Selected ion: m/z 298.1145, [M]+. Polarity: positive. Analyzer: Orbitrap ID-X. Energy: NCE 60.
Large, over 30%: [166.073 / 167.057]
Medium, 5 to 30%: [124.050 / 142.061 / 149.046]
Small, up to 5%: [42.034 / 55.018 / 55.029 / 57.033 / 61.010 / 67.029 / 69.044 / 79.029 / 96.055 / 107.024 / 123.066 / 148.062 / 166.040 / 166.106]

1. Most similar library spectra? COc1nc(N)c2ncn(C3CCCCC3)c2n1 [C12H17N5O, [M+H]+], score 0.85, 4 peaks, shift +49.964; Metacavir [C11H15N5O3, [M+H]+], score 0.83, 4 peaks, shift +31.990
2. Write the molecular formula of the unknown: C11H16N5O5+
3. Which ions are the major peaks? 166.073 C6H8N5O+, 149.046 C6H5N4O+
4. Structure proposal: Cn1c[n+](C2OC(CO)C(O)C2O)c2[nH]c(N)nc(=O)c21
